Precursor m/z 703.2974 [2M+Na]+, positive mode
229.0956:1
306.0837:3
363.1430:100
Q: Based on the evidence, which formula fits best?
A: C18H20N4O3
Q: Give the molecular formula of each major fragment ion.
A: 363.1430 C18H20N4NaO3+
Q: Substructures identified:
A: amide; methoxy; benzene ring; pyrazole
Q: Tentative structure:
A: COc1ccc(NC(=O)c2cc(C3CC3)[nH]n2)c(C(=O)NC2CC2)c1
Q: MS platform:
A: Bruker timsTOF Pro 2
Q: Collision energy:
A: 20/40/60 eV combined
Q: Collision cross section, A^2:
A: 272.8
